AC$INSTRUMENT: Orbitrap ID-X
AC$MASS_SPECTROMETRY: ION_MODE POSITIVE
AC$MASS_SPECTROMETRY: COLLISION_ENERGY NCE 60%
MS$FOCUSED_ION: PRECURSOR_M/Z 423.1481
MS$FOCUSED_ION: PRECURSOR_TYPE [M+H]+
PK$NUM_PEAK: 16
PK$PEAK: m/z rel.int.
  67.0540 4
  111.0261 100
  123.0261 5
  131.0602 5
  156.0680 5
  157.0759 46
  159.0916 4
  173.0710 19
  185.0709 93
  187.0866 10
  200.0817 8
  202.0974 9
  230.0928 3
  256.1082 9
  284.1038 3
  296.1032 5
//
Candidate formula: C22H22N4O3S
Canonical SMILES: O=C1CC(C(=O)N2CCc3nc4ccccn4c(=O)c3C2)CN1CCc1cccs1
